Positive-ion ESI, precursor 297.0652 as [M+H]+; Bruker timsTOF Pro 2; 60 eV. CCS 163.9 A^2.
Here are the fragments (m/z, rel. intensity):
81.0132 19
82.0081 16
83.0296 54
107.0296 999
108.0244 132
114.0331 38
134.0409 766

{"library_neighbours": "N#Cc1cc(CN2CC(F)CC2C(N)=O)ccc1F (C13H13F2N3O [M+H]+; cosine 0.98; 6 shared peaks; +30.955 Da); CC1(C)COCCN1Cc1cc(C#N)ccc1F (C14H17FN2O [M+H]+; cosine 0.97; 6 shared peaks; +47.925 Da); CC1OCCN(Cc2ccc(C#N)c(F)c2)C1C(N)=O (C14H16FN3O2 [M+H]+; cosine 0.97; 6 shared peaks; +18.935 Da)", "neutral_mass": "296.0573", "candidate_formulas": "C16H12ClF3 (-0.1 ppm), C14H8F4N2O (+2.2 ppm), C16H9FN2O3 (-6.1 ppm); 61 CHNOPSFCl formulas within 10 ppm", "formula": "C14H8F4N2O", "fragments": "114.0331 C8H4N+; 107.0296 C7H4F+", "groups": "nitrile, benzene ring, pyridine, trifluoromethyl, aryl fluoride", "name": "3-fluoro-4-{[2-oxo-5-(trifluoromethyl)-1,2-dihydropyridin-1-yl]methyl}benzonitrile", "smiles": "c1cc(C#N)cc(F)c1Cn1cc(C(F)(F)F)ccc1=O"}
